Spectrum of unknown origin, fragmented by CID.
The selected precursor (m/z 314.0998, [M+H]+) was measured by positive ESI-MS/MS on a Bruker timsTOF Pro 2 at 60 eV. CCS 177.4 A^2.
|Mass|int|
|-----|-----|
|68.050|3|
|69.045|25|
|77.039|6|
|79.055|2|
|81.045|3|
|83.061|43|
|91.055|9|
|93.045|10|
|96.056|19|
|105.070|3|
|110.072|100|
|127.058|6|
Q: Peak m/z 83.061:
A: C4H7N2+
Q: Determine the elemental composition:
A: C13H19N3O2S2
Q: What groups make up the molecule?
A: aniline nitrogen; sulfonamide; thiophene; pyrazole
Q: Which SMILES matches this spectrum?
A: c1nn(C)cc1N(C)S(=O)(=O)c1ccc(C(C)(C)C)s1
